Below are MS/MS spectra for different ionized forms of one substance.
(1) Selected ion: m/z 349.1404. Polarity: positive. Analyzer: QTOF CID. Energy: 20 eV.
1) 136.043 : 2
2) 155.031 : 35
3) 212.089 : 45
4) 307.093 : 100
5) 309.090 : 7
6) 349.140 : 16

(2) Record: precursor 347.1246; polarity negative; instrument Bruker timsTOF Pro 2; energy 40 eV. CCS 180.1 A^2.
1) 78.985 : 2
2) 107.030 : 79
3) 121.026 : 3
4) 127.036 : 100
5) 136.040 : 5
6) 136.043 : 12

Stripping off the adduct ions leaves 348.1331 from 349.1404 as [M+H]+, 348.1319 from 347.1246 as [M-H]-.
What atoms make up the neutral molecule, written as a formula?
C15H22F2N2O3S
Label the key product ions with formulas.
from the [M-H]- precursor, 136.043 C4H10NO2S-; 127.036 C7H5F2-; 107.030 C7H4F-
So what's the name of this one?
2,4-difluoro-5-methyl-N-{3-[N-(propan-2-yl)methanesulfonamido]propyl}benzamide
Molecular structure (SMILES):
Cc1cc(C(=O)NCCCN(C(C)C)S(C)(=O)=O)c(F)cc1F
